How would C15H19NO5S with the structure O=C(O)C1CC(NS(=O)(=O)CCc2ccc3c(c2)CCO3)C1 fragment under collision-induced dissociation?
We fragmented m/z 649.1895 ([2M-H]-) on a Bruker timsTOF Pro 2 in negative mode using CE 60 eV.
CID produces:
<mz_values>79.9812 97.0294 114.0556 134.0290 178.0168 211.0431 226.0543 324.0899</mz_values>
<intensity_values>100 5 9 3 8 22 49 64</intensity_values>
<assignment>"H2NO2S-" "C5H5O2-" "C5H8NO2-" "C4H8NO2S-" "C5H8NO4S-" "C10H11O3S-" "C10H12NO3S-" "C15H18NO5S-"</assignment>
Ion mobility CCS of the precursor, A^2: 238.0
